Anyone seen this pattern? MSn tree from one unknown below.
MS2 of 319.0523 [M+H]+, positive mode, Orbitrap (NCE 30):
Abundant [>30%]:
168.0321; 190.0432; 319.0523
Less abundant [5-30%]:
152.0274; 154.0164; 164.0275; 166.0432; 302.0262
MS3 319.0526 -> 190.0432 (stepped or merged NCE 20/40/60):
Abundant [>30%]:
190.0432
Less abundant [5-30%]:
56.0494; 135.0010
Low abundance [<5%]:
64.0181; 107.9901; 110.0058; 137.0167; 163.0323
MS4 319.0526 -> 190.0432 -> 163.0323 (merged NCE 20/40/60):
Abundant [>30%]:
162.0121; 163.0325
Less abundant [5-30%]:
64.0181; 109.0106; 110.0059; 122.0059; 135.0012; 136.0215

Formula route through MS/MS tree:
C13H12ClN6S+ -(C4H4ClN3)-> C9H8N3S+ -(CHN)-> C8H7N2S+
{"formula": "C13H11ClN6S", "name": "5-chloro-N-(1-{thieno[3,2-d]pyrimidin-4-yl}azetidin-3-yl)pyrimidin-2-amine", "smiles": "c1csc2c(N3CC(Nc4ncc(Cl)cn4)C3)ncnc12"}
